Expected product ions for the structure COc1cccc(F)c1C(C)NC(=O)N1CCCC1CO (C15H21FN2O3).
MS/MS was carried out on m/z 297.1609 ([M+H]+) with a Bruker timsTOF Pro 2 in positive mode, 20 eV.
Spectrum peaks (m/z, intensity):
84.0817	6
102.0921	100
128.0715	6
145.0980	32
153.0719	72
171.1137	5
297.1620	33
